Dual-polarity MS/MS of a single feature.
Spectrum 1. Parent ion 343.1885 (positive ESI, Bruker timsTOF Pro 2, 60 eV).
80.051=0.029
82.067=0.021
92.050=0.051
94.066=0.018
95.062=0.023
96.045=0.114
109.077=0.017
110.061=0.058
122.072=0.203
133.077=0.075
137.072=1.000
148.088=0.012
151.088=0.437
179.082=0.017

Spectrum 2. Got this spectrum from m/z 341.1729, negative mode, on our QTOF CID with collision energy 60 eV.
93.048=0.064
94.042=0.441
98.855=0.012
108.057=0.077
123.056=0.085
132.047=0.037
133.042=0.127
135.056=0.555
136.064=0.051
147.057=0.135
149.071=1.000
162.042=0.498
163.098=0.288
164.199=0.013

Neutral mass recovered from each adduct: 342.1812 from 343.1885 as [M+H]+; 342.1802 from 341.1729 as [M-H]-.
Formula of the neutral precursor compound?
C17H22N6O2
Major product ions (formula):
from the [M+H]+ precursor, 151.088 C8H11N2O+, 137.072 C7H9N2O+, 133.077 C8H9N2+, 122.072 C6H8N3+, 96.045 C5H6NO+
Elucidated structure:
Cc1nc(C)c(CCC(=O)N2CCN(c3ncccn3)CC2)c(=O)[nH]1
Name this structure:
2,6-dimethyl-5-{3-oxo-3-[4-(pyrimidin-2-yl)piperazin-1-yl]propyl}-3,4-dihydropyrimidin-4-one
